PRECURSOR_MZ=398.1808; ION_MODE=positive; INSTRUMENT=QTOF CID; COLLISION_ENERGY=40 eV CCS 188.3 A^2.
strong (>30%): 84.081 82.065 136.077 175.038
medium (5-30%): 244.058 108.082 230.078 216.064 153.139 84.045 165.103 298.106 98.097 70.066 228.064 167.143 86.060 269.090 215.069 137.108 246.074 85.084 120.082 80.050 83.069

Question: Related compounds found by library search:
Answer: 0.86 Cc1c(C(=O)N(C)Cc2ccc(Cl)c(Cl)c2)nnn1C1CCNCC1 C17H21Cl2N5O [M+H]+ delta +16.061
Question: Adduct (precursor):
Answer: [M+H]+
Question: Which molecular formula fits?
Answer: C18H22F3N5O2
Question: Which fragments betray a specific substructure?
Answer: 84.081 = tetrahydropyridinium (piperidine type)
Question: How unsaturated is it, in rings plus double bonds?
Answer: 9
Question: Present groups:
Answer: amide, secondary amine, benzene ring, piperidine, trifluoromethyl
Question: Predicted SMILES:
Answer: Cc1c(C(=O)N(C)Cc2cccc(OC(F)(F)F)c2)nnn1C1CCNCC1
